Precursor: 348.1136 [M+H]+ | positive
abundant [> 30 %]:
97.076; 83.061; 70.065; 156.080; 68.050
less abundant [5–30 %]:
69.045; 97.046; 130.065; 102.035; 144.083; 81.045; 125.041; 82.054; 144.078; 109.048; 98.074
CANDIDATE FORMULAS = C15H14F5N3O (+1.8 ppm), C15H17N5O3S (+3.2 ppm), C18H13F4N3 (+5.1 ppm), C11H21F3N3O2PS (+5.5 ppm), C14H22Cl2F3NO (+9.4 ppm); 81 CHNOPSFCl formulas within 10 ppm
FORMULA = C15H17N5O3S
FRAGMENTS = 97.076 C5H9N2+, 83.061 C4H7N2+, 70.065 C4H8N+, 69.045 C3H5N2+, 68.050 C4H6N+
GROUPS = tertiary amine; nitrile; sulfonamide; benzene ring; piperazine
SMILES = Cc1nc(CN2CCN(S(=O)(=O)c3cccc(C#N)c3)CC2)no1
INSTRUMENT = Bruker timsTOF Pro 2
COLLISION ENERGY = 60 eV
CCS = 184.8
